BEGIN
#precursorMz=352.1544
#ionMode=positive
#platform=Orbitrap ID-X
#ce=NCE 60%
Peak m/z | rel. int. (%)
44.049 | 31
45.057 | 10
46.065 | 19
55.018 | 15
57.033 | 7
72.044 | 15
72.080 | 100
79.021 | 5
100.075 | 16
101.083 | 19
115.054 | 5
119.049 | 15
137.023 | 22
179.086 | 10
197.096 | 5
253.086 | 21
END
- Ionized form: [M+H]+
- Neutral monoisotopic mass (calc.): 351.1471
- Which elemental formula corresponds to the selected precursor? C21H22NO4+
- Main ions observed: 253.086 C16H13O3+; 101.083 C5H11NO+; 72.080 C4H10N+; 46.065 C2H8N+; 44.049 C2H6N+
- What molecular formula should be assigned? C21H21NO4
- Assigned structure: Cc1ccccc1-c1cc(=O)oc2cc(OC(C)C(=O)N(C)C)ccc12
- Can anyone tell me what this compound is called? IMT1
